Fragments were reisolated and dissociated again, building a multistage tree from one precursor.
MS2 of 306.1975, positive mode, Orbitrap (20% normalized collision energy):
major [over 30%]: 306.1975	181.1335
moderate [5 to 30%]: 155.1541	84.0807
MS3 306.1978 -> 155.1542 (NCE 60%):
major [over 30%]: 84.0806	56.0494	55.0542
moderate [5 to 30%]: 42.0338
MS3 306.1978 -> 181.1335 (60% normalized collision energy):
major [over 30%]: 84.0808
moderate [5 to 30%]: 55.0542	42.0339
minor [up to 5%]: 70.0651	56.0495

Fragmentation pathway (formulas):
C17H25FN3O+ -(C8H6FNO)-> C9H19N2+
C17H25FN3O+ -(C7H8FN)-> C10H17N2O+
1. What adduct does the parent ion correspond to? [M+H]+
2. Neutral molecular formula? C17H24FN3O
3. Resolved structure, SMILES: Cc1c(F)cccc1NC(=O)N1CCC(CN2CCCC2)C1
